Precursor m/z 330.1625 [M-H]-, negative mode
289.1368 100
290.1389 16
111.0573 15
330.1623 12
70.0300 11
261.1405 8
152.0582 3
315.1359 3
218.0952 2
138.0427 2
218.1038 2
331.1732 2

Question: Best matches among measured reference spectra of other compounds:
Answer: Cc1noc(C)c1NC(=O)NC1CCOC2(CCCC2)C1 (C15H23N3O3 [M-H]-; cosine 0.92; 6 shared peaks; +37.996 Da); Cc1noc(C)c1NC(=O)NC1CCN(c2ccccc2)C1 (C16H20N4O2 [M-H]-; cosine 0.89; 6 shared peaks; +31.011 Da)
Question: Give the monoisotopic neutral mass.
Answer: 331.1696
Question: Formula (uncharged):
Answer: C18H22FN3O2
Question: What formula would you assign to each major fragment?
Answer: 289.1368 C16H18FN2O2-
Question: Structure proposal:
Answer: Cc1noc(C)c1NC(=O)NC1(C(C)(C)c2ccc(F)cc2)CC1
Question: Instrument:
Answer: Bruker timsTOF Pro 2
Question: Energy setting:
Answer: stepped 20/40/60 eV
Question: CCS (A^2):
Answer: 182.0
